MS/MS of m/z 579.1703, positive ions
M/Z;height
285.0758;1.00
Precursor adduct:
[M+H]+
Deduce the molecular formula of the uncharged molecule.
C27H30O14
Structure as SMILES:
COc1cc(OC2OC(COC3OCC(O)C(O)C3O)C(O)C(O)C2O)c2c(=O)cc(-c3ccc(O)cc3)oc2c1
Structure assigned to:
Yuankanin
Natural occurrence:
Daphne pedunculata, Daphne gnidium, Daphne feddei and 2 more
Which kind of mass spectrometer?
Orbitrap ID-X
CE:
NCE 20%
